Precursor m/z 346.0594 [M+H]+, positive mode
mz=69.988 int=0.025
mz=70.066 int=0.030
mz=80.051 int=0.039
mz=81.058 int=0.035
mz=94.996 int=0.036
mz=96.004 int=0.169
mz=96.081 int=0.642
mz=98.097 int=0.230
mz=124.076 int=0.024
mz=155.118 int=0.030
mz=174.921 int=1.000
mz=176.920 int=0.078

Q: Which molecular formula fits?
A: C13H20BrN3OS
Q: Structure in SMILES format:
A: CNCC1CCCN(C(=O)NCc2ccsc2Br)C1
Q: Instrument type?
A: Bruker timsTOF Pro 2
Q: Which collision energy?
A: 60 eV
Q: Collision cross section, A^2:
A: 165.7
